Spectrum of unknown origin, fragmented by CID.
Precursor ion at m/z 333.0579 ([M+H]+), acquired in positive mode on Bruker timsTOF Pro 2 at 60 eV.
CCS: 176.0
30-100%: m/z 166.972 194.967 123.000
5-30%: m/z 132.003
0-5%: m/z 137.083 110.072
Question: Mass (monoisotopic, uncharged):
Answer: 332.0499
Question: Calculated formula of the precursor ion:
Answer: C15H14ClN4OS+
Question: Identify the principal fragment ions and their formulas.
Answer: 194.967 C9H4ClOS+; 166.972 C8H4ClS+; 132.003 C8H4S+
Question: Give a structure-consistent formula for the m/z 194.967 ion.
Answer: C9H4ClOS+
Question: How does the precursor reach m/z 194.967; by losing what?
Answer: C6H10N4
Question: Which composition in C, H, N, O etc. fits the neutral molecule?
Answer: C15H13ClN4OS
Question: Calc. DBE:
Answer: 11
Question: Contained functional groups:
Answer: amide, benzene ring, thiophene, aryl chloride
Question: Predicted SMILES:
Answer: C1c2nnc(C)n2CCN1C(=O)c1sc2ccccc2c1Cl
